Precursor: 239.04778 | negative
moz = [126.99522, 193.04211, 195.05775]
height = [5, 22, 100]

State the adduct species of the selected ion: [M-H]-
Formula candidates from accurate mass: C12H13ClO3 (-1.1 ppm), C8H11F3N2OS (+2.7 ppm), C7H10F2N2O5 (-3.0 ppm), C5H13ClN6OS (-4.0 ppm); 11 CHNOPSFCl formulas within 5 ppm
What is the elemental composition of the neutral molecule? C12H13ClO3
Please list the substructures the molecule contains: carboxylic acid, benzene ring, aryl chloride
Enter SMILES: C1CC(C(=O)O)(c2cccc(Cl)c2)CCO1
MS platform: Orbitrap ID-X
Which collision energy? 20% (normalized)
